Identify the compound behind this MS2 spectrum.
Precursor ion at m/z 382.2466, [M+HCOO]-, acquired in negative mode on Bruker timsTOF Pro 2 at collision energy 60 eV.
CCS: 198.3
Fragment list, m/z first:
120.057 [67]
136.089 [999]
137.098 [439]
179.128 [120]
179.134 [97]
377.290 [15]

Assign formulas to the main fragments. 136.089 C7H10N3-; 120.057 C6H6N3-. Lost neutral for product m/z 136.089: C11H22N2O4. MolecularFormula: C17H31N5O2. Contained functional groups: methoxy; urea. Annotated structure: CC(C)c1nnc2n1CCN(C(=O)NCC(CC)(CC)OC)C2C. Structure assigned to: N-(2-ethyl-2-methoxybutyl)-8-methyl-3-(propan-2-yl)-5H,6H,7H,8H-[1,2,4]triazolo[4,3-a]pyrazine-7-carboxamide.
